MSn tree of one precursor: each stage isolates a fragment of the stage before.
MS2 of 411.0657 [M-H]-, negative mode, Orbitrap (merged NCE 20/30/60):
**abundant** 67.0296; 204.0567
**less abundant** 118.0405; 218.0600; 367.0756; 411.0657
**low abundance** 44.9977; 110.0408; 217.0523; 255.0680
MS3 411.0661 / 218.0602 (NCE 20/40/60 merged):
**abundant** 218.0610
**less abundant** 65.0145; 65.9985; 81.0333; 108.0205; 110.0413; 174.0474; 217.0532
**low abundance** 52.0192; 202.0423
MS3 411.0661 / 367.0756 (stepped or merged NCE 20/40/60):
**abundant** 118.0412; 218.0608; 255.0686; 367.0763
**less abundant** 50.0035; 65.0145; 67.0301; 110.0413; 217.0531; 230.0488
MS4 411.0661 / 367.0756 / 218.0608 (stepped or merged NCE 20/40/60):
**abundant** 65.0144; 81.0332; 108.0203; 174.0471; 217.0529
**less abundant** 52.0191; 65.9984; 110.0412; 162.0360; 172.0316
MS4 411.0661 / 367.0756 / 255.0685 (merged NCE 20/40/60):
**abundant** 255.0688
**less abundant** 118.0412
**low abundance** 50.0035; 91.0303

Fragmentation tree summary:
C20H13ClFN4O3-, minus CO2 gives C19H13ClFN4O-, minus C6H5Cl gives C13H8FN4O-
FORMULA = C20H14ClFN4O3
SMILES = O=C(O)C1=CC(c2ccc(Cl)cc2)n2ncc(C(=O)Nc3ccc(F)cc3)c2N1
NAME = 7-(4-CHLOROPHENYL)-3-[(4-FLUOROPHENYL)CARBAMOYL]-4H,7H-PYRAZOLO[1,5-A]PYRIMIDINE-5-CARBOXYLIC ACID
